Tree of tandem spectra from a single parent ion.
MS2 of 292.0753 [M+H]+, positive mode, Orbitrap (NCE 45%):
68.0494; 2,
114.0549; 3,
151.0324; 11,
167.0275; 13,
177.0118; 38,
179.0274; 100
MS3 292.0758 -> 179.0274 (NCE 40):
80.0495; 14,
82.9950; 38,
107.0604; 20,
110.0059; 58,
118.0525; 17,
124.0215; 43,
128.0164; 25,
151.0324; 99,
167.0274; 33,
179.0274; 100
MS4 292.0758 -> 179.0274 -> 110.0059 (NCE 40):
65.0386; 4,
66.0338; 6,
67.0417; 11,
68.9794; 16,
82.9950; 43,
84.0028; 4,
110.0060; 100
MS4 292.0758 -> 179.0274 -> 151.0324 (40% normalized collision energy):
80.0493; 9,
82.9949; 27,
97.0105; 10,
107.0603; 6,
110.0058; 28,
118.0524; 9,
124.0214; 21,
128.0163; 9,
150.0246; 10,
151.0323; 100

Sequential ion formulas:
C13H14N3O3S+ -(C5H7NO2)-> C8H7N2OS+ -(CO)-> C7H7N2S+
{"formula": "C13H13N3O3S", "smiles": "O=C(c1cnc2snc(C)c2c1)N1CCC(C(=O)O)C1"}
